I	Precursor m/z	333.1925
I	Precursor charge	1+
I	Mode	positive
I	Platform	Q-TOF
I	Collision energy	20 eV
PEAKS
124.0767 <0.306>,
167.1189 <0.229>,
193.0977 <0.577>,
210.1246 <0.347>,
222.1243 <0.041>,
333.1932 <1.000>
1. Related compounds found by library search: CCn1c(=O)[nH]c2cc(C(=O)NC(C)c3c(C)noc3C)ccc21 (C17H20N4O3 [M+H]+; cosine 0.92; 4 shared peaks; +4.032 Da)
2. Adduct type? [M+H]+
3. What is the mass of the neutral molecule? 332.1848
4. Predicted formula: C17H24N4O3
5. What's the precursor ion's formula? C17H25N4O3+
6. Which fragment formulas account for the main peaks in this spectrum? 222.1243 C11H16N3O2+, 210.1246 C10H16N3O2+, 193.0977 C10H13N2O2+, 167.1189 C9H15N2O+, 124.0767 C7H10NO+
7. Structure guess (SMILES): CCc1nc(C)c(CNC(=O)C2CCCOC2c2nccn2C)o1
